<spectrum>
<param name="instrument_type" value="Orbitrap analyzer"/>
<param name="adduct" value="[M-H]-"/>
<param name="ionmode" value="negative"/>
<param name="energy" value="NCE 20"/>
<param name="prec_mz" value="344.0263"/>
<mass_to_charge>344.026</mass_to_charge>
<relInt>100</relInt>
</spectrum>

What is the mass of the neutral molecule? 345.0339. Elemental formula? C16H12ClN3O2S. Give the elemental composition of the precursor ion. C16H11ClN3O2S-.
